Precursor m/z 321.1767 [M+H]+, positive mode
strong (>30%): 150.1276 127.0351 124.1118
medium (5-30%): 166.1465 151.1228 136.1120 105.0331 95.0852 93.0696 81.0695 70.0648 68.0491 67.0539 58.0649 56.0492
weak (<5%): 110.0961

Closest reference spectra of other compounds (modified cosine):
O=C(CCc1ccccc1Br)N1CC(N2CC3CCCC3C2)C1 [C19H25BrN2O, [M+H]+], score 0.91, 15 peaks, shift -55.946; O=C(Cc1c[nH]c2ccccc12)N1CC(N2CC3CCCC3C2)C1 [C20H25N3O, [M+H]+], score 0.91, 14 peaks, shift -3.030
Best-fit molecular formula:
C18H22F2N2O
Annotated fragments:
150.1276 C10H16N+; 127.0351 C7H5F2+; 124.1118 C8H14N+
Do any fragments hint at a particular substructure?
70.0648 = pyrrolinium (proline/pyrrolidine immonium)
Which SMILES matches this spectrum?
O=C(Cc1ccc(F)cc1F)N1CC(N2CC3CCCC3C2)C1
Instrument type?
Orbitrap ID-X
Which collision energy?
60% (normalized)
